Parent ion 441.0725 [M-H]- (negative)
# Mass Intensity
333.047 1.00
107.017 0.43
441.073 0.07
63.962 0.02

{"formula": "C19H23ClN2O4S2", "precursor_ion": "C19H22ClN2O4S2-", "smiles": "CCCS(=O)(=O)N1CCCc2cc(NS(=O)(=O)Cc3ccccc3Cl)ccc21", "instrument": "Orbitrap ID-X", "collision_energy": "15% (normalized)"}
